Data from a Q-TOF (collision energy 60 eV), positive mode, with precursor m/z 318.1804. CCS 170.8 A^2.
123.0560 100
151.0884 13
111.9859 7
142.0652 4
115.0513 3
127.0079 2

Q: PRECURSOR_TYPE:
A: [M+H-H2O]+
Q: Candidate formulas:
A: C10H22FN9O3 (+2.2 ppm), C17H25N3O4 (-2.4 ppm), C17H31ClFNS (-3.8 ppm), C18H21N7 (-6.4 ppm), C12H25N5O6 (+9.6 ppm); 28 CHNOPSFCl formulas within 10 ppm
Q: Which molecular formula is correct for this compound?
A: C17H25N3O4
Q: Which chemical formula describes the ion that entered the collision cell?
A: C17H24N3O3+
Q: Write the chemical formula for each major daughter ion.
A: 151.0884 C8H11N2O+; 123.0560 C6H7N2O+
Q: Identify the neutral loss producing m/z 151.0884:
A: C9H13NO2
Q: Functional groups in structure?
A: carboxylic acid, amide, pyrazole
Q: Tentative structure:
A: CCn1nc(C)c(C(=O)NCC2CCC3(CC(C(=O)O)C3)O2)c1C
